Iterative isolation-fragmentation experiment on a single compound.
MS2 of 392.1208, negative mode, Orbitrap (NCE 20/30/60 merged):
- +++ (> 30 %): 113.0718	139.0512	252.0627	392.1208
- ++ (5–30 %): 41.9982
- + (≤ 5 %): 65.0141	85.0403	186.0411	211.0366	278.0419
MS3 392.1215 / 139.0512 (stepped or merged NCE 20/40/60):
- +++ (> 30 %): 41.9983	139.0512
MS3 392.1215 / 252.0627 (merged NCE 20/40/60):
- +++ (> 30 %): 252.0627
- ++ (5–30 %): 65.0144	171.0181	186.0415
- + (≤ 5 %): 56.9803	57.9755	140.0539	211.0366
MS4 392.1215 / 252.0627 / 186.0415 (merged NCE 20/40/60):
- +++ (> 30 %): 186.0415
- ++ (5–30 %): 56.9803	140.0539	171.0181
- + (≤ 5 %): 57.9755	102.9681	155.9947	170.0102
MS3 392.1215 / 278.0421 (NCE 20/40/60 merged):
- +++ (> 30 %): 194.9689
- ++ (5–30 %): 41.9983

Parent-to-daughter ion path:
C17H22N5O2S2-, minus C11H15N3S2 gives C6H7N2O2-
C17H22N5O2S2-, minus C6H8N2O2 gives C11H14N3S2-
C17H22N5O2S2-, minus C5H10N2O gives C12H12N3OS2-
- Which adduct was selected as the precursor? [M-H]-
- Neutral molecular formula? C17H23N5O2S2
- Proposed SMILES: Cc1nc(NC(=O)N2CCCC2C(N)=O)sc1-c1csc(C(C)(C)C)n1
- Identified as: A66
